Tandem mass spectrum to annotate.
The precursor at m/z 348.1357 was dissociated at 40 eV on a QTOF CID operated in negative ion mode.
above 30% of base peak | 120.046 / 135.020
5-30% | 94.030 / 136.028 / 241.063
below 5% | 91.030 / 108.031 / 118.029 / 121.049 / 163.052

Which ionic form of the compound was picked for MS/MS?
[M-H]-
Provide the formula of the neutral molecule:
C20H19N3O3
Tentative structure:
CC(NC(=O)c1ccc(O)nc1)c1ccc(OCc2cccnc2)cc1
